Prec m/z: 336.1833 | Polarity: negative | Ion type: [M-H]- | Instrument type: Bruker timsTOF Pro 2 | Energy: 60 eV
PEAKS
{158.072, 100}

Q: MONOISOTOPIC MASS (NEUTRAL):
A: 337.1903
Q: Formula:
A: C19H23N5O
Q: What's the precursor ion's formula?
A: C19H22N5O-
Q: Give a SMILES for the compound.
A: n1(C(C)C)nc(-c2ccccc2)cc1NC(=O)N(CCC#N)C1CC1
Q: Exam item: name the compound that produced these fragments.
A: 3-(2-cyanoethyl)-3-cyclopropyl-1-[3-phenyl-1-(propan-2-yl)-1H-pyrazol-5-yl]urea
